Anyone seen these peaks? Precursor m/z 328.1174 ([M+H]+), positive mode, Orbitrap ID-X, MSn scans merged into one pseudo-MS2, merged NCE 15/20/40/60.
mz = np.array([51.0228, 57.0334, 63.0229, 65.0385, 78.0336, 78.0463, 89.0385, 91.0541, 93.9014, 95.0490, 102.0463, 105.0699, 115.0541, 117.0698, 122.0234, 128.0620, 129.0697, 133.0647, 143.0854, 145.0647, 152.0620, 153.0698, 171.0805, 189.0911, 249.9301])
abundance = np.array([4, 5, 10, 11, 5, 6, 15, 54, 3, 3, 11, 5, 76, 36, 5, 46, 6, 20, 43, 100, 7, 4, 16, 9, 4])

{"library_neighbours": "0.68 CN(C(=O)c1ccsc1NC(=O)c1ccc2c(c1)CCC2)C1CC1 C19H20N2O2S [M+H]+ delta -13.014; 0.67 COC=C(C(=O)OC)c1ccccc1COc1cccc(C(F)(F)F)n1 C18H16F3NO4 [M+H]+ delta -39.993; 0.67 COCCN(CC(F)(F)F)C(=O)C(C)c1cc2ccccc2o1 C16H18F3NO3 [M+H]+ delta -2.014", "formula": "C18H17NO5", "precursor_ion": "C18H18NO5+", "fragments": "145.0647 C10H9O+, 115.0541 C9H7+, 91.0541 C7H7+", "class": "Benzenoids > Benzene and substituted derivatives > Nitrobenzenes", "smiles": "O=C1OC(COc2ccccc2[N+](=O)[O-])CC1Cc1ccccc1", "name": "3BDO"}
